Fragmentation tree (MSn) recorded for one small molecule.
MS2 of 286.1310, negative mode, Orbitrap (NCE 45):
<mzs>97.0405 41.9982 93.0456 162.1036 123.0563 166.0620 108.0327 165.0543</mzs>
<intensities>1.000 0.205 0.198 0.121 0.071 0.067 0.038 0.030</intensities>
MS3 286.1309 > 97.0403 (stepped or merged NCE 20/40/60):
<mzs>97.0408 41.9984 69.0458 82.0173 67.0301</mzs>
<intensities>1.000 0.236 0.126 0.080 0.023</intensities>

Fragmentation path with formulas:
C14H16N5O2- -(C10H11N3O)-> C4H5N2O-
Which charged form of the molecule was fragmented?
[M-H]-
What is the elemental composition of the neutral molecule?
C14H17N5O2
Suggested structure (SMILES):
Cn1c(C(=O)N2CCN(c3ccncc3)CC2)c[nH]c1=O
